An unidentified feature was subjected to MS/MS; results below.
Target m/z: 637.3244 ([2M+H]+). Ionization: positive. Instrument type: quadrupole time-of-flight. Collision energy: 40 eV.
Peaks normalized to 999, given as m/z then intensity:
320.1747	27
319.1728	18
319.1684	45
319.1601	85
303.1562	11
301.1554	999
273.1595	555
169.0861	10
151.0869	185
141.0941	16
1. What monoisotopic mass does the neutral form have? 318.1580
2. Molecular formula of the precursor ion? C34H45N4O8+
3. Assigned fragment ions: 301.1554 C17H21N2O3+, 273.1595 C16H21N2O2+, 151.0869 C8H11N2O+
4. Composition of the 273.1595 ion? C16H21N2O2+
5. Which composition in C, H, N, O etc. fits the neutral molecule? C17H22N2O4
6. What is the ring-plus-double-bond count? 8
7. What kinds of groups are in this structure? carboxylic acid, amide, benzene ring
8. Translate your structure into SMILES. CC(=O)Nc1ccc(NC(=O)CC2(C(=O)O)CCCCC2)cc1
